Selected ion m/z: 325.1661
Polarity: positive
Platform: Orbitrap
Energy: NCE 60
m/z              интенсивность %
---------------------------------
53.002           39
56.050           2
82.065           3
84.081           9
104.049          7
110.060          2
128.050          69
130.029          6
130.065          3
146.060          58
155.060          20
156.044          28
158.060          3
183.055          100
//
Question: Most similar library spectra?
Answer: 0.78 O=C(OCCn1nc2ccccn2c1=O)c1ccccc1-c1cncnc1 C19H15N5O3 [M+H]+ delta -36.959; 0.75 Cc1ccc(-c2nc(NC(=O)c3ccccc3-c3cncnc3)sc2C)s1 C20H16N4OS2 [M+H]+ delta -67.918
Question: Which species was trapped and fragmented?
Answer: [M+H]+
Question: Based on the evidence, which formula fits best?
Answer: C18H20N4O2
Question: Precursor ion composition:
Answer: C18H21N4O2+
Question: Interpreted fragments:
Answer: 183.055 C11H7N2O+, 155.060 C10H7N2+, 53.002 C3HO+
Question: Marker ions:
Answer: 84.081 = tetrahydropyridinium (piperidine type)
Question: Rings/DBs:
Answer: 11
Question: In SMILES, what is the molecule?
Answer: CNC(=O)C1CCCN(C(=O)c2cncnc2-c2ccccc2)C1
